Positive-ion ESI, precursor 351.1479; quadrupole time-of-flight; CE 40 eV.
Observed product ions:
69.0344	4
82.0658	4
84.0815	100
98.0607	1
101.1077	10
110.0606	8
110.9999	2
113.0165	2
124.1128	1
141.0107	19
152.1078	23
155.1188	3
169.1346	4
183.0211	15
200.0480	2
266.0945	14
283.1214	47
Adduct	[M+H]+
Neutral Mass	350.1397
Precursor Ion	C18H24ClN2O3+
Fragments	283.1214 C14H20ClN2O2+, 152.1078 C9H14NO+, 84.0815 C5H10N+
Diagnostic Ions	84.0815 = tetrahydropyridinium (piperidine type)
Formula	C18H23ClN2O3
Groups	amide; benzene ring; piperidine; aryl chloride
Smiles	O=C(CCOc1ccc(Cl)cc1)NC1CCN(C(=O)C2CC2)CC1
